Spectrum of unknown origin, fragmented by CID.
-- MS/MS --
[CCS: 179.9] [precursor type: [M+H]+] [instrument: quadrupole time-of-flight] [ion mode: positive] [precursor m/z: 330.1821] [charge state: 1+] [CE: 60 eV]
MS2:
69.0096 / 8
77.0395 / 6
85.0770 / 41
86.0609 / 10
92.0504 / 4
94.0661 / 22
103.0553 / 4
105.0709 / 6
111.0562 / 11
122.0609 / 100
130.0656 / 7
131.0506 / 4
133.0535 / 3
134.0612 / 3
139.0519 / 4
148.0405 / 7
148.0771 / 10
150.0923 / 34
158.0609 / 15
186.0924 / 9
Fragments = 150.0923 C9H12NO+; 122.0609 C7H8NO+; 85.0770 C4H9N2+
Formula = C18H23N3O3
Smiles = C1CCc2cccc(O)c2N1C(=O)CCCc1nc(CCC)no1
Name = 1-(8-hydroxy-1,2,3,4-tetrahydroquinolin-1-yl)-4-(3-propyl-1,2,4-oxadiazol-5-yl)butan-1-one
